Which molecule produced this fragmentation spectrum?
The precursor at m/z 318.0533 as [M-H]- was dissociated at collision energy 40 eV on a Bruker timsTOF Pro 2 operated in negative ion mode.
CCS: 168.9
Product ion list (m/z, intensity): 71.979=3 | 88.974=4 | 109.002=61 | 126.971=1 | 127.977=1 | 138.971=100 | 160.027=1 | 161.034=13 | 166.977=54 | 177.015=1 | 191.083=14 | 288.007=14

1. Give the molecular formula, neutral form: C12H12F3N3O2S
2. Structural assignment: O(C)c1cccc(CNc2nnc(C(F)(F)F)s2)c1OC
3. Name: N-[(2,3-dimethoxyphenyl)methyl]-5-(trifluoromethyl)-1,3,4-thiadiazol-2-amine
